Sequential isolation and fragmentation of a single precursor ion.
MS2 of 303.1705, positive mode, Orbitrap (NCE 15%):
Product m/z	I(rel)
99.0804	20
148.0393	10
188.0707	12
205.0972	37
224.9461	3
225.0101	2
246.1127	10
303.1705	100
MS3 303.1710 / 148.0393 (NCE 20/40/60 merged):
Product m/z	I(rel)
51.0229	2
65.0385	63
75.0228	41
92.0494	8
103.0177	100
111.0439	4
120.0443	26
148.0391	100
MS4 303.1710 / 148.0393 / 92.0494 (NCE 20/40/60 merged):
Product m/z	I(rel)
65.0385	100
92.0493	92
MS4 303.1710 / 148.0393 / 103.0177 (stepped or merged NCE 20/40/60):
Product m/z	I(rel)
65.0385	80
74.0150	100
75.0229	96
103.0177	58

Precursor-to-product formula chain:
C17H23N2O3+, minus C9H17NO gives C8H6NO2+, minus C2O2 gives C6H6N+
C17H23N2O3+, minus C9H17NO gives C8H6NO2+, minus CH3NO gives C7H3O+
adduct: [M+H]+
formula: C17H22N2O3
smiles: CC1(NC(=O)c2ccc(C(=O)NC3CC3)cc2)CCCOC1
